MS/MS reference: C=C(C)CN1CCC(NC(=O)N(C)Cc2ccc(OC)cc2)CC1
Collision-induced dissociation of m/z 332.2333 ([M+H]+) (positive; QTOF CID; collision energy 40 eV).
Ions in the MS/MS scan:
+++ (above 30% of base peak): 121.0654 [C8H9O+]. ++ (5-30%): 125.0717 [C6H9N2O+], 138.1283 [C9H16N+], 181.1343 [C10H17N2O+]. + (below 5%): 82.0652 [C5H8N+], 84.0807 [C5H10N+], 91.0549 [C7H7+], 136.1124 [C9H14N+].
Ion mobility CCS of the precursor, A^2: 183.0
